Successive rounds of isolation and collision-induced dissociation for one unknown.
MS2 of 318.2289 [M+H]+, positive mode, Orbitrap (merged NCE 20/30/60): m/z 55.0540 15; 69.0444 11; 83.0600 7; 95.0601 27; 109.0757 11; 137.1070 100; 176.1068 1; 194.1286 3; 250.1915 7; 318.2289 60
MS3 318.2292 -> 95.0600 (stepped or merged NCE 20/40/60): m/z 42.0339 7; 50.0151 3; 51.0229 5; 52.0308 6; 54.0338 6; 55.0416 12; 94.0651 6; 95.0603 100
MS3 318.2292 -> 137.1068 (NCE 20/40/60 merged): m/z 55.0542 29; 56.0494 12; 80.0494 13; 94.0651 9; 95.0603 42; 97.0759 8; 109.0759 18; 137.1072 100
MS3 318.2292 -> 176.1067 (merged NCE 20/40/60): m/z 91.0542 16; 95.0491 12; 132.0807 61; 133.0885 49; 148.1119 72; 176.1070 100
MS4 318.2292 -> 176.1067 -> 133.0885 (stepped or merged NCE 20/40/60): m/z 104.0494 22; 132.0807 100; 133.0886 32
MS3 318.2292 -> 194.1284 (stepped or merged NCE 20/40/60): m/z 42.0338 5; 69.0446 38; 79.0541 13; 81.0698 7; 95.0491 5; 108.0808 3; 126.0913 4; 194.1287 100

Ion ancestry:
C17H28N5O+ -(C12H21N3O)-> C5H7N2+
C17H28N5O+ -(C9H15N3O)-> C8H13N2+
C17H28N5O+ -(C7H12N2)-> C10H16N3O+
{"formula": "C17H27N5O", "smiles": "CC(C)c1cnn(C)c1CNC1CC(Cn2ccnc2)CC1O"}
